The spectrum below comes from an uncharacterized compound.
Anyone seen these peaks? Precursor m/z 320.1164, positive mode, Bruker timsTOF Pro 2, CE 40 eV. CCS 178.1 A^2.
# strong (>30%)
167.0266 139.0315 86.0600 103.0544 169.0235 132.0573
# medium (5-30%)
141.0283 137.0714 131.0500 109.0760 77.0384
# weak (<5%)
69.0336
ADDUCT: [M+H]+
FORMULA: C16H18ClN3O2
SMILES: O=C(CCCn1cccn1)NC1CCOc2c(Cl)cccc21
